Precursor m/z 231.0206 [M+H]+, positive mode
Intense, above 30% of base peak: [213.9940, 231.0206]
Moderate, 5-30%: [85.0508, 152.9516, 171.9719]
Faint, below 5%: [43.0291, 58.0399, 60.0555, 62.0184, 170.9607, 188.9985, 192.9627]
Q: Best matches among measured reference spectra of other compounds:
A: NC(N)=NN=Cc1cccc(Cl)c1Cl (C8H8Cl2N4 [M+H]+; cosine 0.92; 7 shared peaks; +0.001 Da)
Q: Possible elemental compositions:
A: C6H6F4N2OS (-1.6 ppm), C5H9Cl2FN4O (-1.8 ppm), C11H3FN2O3 (+2.4 ppm), C8H8Cl2N4 (+3.1 ppm); 12 CHNOPSFCl formulas within 5 ppm
Q: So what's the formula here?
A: C8H8Cl2N4
Q: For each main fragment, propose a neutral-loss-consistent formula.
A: 213.9940 C8H6Cl2N3+, 171.9719 C7H4Cl2N+, 85.0508 C2H5N4+, 58.0399 CH4N3+
Q: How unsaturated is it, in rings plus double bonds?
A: 6
Q: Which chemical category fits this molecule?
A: Benzenoids > Benzene and substituted derivatives > Halobenzenes
Q: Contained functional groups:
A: guanidine, benzene ring, aryl chloride
Q: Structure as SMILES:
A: NC(N)=NN=Cc1c(Cl)cccc1Cl
Q: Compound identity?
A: guanabenz
Q: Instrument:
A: Orbitrap ID-X
Q: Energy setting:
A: NCE 20
